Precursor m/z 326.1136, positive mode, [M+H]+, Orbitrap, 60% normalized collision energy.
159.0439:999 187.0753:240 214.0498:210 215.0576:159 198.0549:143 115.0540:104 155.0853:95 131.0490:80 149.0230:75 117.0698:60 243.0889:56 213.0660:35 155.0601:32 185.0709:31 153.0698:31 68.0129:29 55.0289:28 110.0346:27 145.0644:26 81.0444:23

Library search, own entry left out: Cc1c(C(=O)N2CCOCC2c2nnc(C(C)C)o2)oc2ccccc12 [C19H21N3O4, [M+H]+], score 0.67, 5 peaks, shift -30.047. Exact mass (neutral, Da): 325.1063. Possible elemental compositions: C17H15N3O4 (+0.2 ppm), C12H16ClN7O2 (+2.8 ppm), C13H22F2NO2PS (-4.2 ppm), C9H20Cl2F3N5 (+4.7 ppm), C10H12FN9O3 (+5.0 ppm); 31 CHNOPSFCl formulas within 5 ppm. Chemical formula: C17H15N3O4. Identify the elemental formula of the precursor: C17H16N3O4+. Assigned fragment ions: 214.0498 C12H8NO3+; 187.0753 C12H11O2+; 159.0439 C10H7O2+. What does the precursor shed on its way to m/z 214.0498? C5H8N2O. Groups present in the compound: ester, amide, nitrile, benzene ring, furan. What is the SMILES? CCOC(=O)c1ccc(-c2ccc(C=NNC(=O)CC#N)o2)cc1. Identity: ethyl 4-(5-{(E)-[2-(cyanoacetyl)hydrazinylidene]methyl}furan-2-yl)benzoate.
